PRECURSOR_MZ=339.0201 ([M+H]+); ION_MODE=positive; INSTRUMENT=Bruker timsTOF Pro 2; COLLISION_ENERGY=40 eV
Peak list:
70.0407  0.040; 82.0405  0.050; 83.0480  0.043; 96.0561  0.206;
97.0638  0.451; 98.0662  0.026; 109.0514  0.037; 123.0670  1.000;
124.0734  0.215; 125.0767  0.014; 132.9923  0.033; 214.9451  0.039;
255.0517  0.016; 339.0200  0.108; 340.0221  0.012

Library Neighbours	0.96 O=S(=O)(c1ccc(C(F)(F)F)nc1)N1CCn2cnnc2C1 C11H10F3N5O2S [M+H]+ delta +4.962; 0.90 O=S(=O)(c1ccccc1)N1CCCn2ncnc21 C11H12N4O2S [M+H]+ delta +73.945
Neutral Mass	338.0119
Candidate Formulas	C7H6Cl2F2N10 (+1.8 ppm), C10H9F3N4O2S2 (+2.7 ppm), C8H11F4N2O4PS (+4.4 ppm), C12H4F2N4O6 (+8.7 ppm); 130 CHNOPSFCl formulas within 10 ppm
Formula	C10H9F3N4O2S2
Groups	sulfonamide, thiophene, trifluoromethyl
Smiles	n1ncn2c1CN(S(=O)(=O)c1ccc(C(F)(F)F)s1)CC2
